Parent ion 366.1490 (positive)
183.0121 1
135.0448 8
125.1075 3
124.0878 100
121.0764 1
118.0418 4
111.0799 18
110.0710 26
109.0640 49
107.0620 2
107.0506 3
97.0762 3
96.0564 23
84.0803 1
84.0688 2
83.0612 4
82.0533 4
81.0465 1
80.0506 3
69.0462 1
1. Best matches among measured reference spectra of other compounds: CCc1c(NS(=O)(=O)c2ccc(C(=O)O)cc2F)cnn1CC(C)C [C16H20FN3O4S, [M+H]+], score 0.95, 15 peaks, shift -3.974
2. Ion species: [M+H]+
3. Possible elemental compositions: C13H26ClF2NO6 (+0.1 ppm), C17H20F5NO2 (+0.8 ppm), C11H22F3N3O7 (+2.0 ppm), C17H23N3O4S (+2.2 ppm), C14H22ClF2N5O2 (-3.5 ppm); 82 CHNOPSFCl formulas within 10 ppm
4. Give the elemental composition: C17H23N3O4S
5. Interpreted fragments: 124.0878 C6H10N3+; 110.0710 C5H8N3+; 109.0640 C7H9O+
6. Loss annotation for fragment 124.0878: C11H14O4S
7. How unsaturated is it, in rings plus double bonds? 8
8. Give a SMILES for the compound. CCc1c(NS(=O)(=O)c2ccc(C(=O)O)c(C)c2)cnn1CC(C)C
9. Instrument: Bruker timsTOF Pro 2
10. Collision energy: 60 eV
11. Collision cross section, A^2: 189.7
